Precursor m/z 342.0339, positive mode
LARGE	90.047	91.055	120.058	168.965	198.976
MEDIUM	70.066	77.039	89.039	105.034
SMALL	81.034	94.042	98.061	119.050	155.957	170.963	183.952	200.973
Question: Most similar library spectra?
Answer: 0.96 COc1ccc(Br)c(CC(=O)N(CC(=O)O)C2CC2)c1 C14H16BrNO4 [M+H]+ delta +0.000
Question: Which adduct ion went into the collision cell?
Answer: [M+H]+
Question: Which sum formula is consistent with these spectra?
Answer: C14H16BrNO4
Question: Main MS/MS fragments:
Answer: 198.976 C8H8BrO+, 168.965 C7H6Br+, 120.058 C8H8O+, 91.055 C7H7+, 90.047 C7H6+
Question: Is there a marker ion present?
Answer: 91.055 = benzyl/tropylium, 77.039 = phenyl
Question: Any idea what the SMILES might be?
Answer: COc1ccc(Br)c(CC(=O)NC2(C(=O)O)CCC2)c1
Question: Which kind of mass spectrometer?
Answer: Bruker timsTOF Pro 2
Question: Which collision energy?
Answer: 60 eV
Question: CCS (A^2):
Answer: 164.4
